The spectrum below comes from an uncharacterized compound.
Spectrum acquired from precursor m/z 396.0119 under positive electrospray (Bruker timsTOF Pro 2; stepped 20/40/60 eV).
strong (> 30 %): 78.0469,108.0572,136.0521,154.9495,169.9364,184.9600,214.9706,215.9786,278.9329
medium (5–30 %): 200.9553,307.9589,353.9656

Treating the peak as [M+H]+ leaves a neutral of 396.0119 - 1.0073 = 395.0046 Da.
Allowing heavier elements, C13H18BrNO6S fits at +2.0 ppm (RDBE 5).
Sub-formulas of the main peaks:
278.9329 C8H8BrO4S+, loss of C5H11NO2
214.9706 C8H8BrO2+, loss of C5H11NO4S
154.9495 C6H4Br+, loss of C7H15NO6S
136.0521 C8H8O2+, loss of C5H11BrNO4S
108.0572 C7H8O+, loss of C6H11BrNO5S
Fragment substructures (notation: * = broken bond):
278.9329 *S(=O)(=O)c1cc(OC)c(Br)cc1OC
214.9706 *c1cc(OC)c(Br)cc1OC
136.0521 *c1cc(OC)c(*)cc1OC
The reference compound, N(CC(=O)O)(C(C)C)S(=O)(=O)c1cc(OC)c(Br)cc1OC, has the formula C13H18BrNO6S.
